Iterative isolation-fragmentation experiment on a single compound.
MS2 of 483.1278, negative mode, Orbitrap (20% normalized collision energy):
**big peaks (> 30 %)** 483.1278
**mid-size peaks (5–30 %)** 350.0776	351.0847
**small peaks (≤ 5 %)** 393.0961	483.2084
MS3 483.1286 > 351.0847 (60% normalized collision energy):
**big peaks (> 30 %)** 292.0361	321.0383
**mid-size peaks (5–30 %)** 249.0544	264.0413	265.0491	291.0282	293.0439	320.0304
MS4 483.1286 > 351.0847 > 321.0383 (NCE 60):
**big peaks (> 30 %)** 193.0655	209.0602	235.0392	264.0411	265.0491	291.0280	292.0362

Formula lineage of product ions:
C25H23O10- -(C5H8O4)-> C20H15O6- -(C2H6)-> C18H9O6-
- What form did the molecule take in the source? [M-H]-
- Provide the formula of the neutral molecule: C25H24O10
- Classification: Organic oxygen compounds > Organooxygen compounds > Carbohydrates and carbohydrate conjugates
- Identify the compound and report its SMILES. COc1c(-c2ccc(O)cc2)cc(OC)c2c1oc1cc(O)c(OC3OC(CO)C(O)C3O)cc12
